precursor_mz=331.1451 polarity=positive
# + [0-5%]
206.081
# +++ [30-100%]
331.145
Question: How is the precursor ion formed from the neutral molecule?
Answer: [M+H]+
Question: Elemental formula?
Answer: C18H19FN2O3
Question: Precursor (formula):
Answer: C18H20FN2O3+
Question: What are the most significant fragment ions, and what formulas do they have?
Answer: 206.081 C11H12NO3+
Question: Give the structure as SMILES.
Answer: COc1cc(=O)n2c(c1C(=O)NCc1ccc(F)cc1)CCCC2
Question: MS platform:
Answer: Orbitrap ID-X
Question: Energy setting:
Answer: NCE 20
